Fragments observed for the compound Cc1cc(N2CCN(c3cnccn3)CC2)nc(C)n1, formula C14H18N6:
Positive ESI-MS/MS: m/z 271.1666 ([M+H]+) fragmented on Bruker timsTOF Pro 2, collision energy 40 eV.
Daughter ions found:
> 30 %: 148.087, 150.103
5–30 %: 79.030, 107.061, 109.076, 123.090, 133.064, 271.167
≤ 5 %: 83.061, 95.061, 106.040, 120.057, 124.089
